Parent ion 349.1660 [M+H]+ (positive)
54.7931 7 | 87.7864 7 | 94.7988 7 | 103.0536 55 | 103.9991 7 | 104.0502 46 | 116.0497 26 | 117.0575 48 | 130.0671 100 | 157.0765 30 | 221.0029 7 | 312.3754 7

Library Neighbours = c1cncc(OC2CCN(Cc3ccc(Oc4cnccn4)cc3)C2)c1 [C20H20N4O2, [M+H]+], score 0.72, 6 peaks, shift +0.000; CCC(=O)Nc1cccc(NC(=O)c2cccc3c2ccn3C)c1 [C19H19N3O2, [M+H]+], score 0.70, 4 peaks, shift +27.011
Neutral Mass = 348.1586
Candidate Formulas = C20H20N4O2 (+0.3 ppm), C15H21ClN8 (+2.7 ppm), C10H27ClFN6O2P (-5.3 ppm), C9H26Cl2N8O2 (+9.0 ppm), C11H23F3N4O5 (-9.6 ppm); 59 CHNOPSFCl formulas within 10 ppm
Formula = C20H20N4O2
Smiles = CNC(=O)C1CN(Cc2ccn(-c3ccccc3)n2)c2ccccc2O1
Instrument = Bruker timsTOF Pro 2
Collision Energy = 60 eV
Ccs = 177.9
